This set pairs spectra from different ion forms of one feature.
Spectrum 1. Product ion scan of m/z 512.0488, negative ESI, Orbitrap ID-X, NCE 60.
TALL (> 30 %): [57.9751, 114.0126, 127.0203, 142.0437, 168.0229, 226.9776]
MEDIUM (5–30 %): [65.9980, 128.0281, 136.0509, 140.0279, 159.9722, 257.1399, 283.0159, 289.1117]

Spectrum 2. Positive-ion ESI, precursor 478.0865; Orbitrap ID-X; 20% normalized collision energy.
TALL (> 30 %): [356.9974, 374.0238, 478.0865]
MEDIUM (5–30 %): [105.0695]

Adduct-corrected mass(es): 477.0794 from 512.0488 as [M+Cl]-; 477.0792 from 478.0865 as [M+H]+.
Molecular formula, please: C21H21Cl2N5O2S. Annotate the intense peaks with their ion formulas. from the [M+Cl]- precursor, 168.0229 C8H7ClNO-; 140.0279 C7H7ClN-; 128.0281 C4H6N3S-; 114.0126 C3H4N3S-; 57.9751 CNS-. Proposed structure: CC(NC(=O)CSc1nnc(CC(=O)Nc2ccc(Cl)c(Cl)c2)n1C)c1ccccc1.
